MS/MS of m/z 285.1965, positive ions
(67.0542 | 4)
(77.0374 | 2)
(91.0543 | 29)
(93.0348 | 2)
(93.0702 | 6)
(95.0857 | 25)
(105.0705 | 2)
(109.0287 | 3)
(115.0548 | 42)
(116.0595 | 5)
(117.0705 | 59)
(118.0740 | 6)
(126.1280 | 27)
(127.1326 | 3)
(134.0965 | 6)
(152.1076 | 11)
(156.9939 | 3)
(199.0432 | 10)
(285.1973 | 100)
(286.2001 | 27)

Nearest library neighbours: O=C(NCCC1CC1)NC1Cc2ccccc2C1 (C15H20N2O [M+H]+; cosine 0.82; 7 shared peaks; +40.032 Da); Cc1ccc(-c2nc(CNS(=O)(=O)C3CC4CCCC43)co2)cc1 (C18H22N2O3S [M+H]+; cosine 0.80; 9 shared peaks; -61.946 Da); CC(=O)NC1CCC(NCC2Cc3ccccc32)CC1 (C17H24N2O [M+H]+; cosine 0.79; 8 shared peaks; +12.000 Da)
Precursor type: [M+H-H2O]+
Formulas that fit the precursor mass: C11H26N8S (-1.1 ppm), C18H26N2O2 (+1.2 ppm), C13H26F4N2O (+5.5 ppm), C11H23FN8O (+6.3 ppm), C15H30N2O2S (-10.0 ppm); 11 CHNOPSFCl formulas within 10 ppm
What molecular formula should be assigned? C18H26N2O2
Name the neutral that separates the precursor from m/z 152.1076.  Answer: C9H11N
Informative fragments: 91.0543 = benzyl/tropylium
Unsaturation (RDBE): 7
Q: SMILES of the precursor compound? CN(CC1CCCCC1O)C(=O)NCC1Cc2ccccc21
Which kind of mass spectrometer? Bruker timsTOF Pro 2
Collision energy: 20/40/60 eV combined
CCS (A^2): 167.3
